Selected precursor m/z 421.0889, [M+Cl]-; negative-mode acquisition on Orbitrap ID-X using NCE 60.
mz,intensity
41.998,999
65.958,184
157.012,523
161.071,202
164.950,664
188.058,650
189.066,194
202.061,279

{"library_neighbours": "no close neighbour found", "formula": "C19H16F2N4O3", "diagnostic_ions": "41.998 = cyanate", "groups": "amide; benzene ring; pyridine; aryl fluoride", "smiles": "c1c(-c2nc(C3CC3)no2)ccc(=O)n1CC(=O)NCc1ccc(F)cc1F"}
